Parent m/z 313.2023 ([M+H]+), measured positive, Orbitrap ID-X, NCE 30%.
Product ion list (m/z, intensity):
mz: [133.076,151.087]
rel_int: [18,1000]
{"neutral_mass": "312.1950", "formula": "C18H24N4O", "smiles": "CC(C)c1nn(C)cc1C(=O)N1CC(N)C(c2ccccc2)C1"}
